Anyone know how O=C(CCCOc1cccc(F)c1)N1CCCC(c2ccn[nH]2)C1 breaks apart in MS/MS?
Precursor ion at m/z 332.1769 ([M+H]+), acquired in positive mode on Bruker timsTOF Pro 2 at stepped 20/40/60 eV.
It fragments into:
m/z;Relative intensity %;annotation
69.034;4.5;C4H5O+
70.065;9.0;C4H8N+
81.045;20.8;C4H5N2+
83.060;10.4;C4H7N2+
107.060;5.6;C6H7N2+
123.092;14.8;C7H11N2+
133.077;4.0;
135.092;23.2;C8H11N2+
150.103;5.9;C8H12N3+
152.119;79.2;
220.145;100.0;
332.177;97.2;C18H23FN3O2+
